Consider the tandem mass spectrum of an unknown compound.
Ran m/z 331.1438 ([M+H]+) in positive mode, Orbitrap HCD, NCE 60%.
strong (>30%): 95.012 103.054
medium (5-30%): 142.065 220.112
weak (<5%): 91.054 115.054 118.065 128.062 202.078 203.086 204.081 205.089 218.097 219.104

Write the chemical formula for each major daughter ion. 142.065 C10H8N+; 103.054 C8H7+; 95.012 C5H3O2+
Proposed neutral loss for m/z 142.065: C11H11NO2
Which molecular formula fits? C21H18N2O2
Rings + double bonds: 14
Annotation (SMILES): O=C(NCC(c1ccccc1)c1c[nH]c2ccccc12)c1ccco1
Which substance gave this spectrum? N-[2-(1H-indol-3-yl)-2-phenylethyl]furan-2-carboxamide
